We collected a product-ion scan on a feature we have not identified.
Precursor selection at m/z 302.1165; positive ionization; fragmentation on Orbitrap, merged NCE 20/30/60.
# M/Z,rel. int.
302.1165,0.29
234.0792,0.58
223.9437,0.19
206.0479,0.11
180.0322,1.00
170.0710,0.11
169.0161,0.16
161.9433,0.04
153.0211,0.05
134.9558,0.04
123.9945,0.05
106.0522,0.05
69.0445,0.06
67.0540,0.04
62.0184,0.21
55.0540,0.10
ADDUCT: [M+H]+
FORMULA: C15H16ClN5
SMILES: Cc1nc(N2CCC(n3ccnc3)CC2)c(Cl)cc1C#N
